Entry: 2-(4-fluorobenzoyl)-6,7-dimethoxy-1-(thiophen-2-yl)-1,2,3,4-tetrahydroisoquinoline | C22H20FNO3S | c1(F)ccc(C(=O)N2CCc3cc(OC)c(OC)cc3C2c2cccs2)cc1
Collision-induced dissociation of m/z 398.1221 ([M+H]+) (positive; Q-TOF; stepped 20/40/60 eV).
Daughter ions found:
M/Z	norm. int.
75.023	2
95.029	26
123.024	100
314.119	61
CCS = 193.0
